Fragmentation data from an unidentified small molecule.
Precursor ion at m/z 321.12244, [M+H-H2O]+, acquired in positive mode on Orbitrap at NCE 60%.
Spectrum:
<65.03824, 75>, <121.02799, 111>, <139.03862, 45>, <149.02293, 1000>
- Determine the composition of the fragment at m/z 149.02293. C8H5O3+
- Which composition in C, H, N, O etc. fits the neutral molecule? C19H18N2O4
- Predicted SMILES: Cn1ccc2cc(C(O)CNC(=O)c3ccc4c(c3)OCO4)ccc21
